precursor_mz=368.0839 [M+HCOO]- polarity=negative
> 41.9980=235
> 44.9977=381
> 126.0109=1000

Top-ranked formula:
C15H18ClN3OS
Write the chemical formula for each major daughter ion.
41.9980 CNO-
What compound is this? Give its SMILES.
CN(C)C(CNC(=O)Nc1ccc(Cl)cc1)c1cccs1
Instrument:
Orbitrap ID-X
Energy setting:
NCE 60%
